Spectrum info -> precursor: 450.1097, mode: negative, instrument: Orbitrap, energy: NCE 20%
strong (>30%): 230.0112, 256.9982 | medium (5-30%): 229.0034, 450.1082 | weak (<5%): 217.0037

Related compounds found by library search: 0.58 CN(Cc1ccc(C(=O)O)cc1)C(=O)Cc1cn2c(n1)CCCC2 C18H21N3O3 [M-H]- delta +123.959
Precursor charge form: [M-H]-
Formula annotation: C21H20F3N3O3S
Substructures: amide; methoxy; nitrile; thioether; benzene ring; pyridine; trifluoromethyl
Elucidated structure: c1(C(F)(F)F)cc(C)nc(SCC(=O)N2CCc3cc(OC)c(OC)cc3C2)c1C#N
